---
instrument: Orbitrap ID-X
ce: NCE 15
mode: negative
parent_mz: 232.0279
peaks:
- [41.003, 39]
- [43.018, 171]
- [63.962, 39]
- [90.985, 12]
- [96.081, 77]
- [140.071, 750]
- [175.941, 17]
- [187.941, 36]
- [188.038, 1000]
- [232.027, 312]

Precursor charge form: [M-H]-. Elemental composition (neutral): C8H11NO5S. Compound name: Sulbactam. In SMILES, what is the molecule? CC1(C)C(C(=O)O)N2C(=O)CC2S1(=O)=O.
